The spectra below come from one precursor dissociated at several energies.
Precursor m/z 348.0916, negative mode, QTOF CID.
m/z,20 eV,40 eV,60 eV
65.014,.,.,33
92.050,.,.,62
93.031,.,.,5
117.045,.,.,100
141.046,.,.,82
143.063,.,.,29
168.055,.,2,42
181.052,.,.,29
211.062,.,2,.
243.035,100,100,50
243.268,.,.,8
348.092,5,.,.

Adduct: [M-H]-
Formula: C18H15N5OS
Smiles: O=c1[nH]c(SCCc2cccnc2)nc2c1cnn2-c1ccccc1
Name: 1-phenyl-6-{[2-(pyridin-3-yl)ethyl]sulfanyl}-1H,4H,5H-pyrazolo[3,4-d]pyrimidin-4-one
